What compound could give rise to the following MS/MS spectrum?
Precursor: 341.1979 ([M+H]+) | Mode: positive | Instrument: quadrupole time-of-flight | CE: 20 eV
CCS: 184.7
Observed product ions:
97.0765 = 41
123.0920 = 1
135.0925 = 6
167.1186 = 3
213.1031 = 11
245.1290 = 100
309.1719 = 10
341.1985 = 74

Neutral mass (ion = [M+H]+): 341.1979 - 1.0073 = 340.1906 Da.
Mass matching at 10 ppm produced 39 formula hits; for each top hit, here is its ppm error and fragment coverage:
C10H26FN8O2P +1.7 ppm, 100%
C19H24N4O2 +2.1 ppm, 100%
C9H22F2N10O2 +3.2 ppm, 97%
C11H28N6O4S +4.0 ppm, 88%
C14H25ClN8 +4.6 ppm, 93%
Coverage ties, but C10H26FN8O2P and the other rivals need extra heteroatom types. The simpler C19H24N4O2 is right (+2.1 ppm; RDBE 10).
Peak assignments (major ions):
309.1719 C18H21N4O+, loss of methanol (CH4O)
245.1290 C14H17N2O2+, loss of C5H8N2
213.1031 C13H13N2O+, loss of C6H12N2O
135.0925 C8H11N2+, loss of C11H14N2O2
97.0765 C5H9N2+, loss of C14H16N2O2
The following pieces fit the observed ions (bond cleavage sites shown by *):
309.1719 *C1CC(c2nc(C)c(C)[nH]2)N(CCOc2ccc(C#N)cc2)C1
245.1290 *C1CC(OC)CN1CCOc1ccc(C#N)cc1
213.1031 *C1CC(*)N(CCOc2ccc(C#N)cc2)C1
97.0765 *c1nc(C)c(C)[nH]1
The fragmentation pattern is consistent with COC1CC(c2nc(C)c(C)[nH]2)N(CCOc2ccc(C#N)cc2)C1, formula C19H24N4O2.
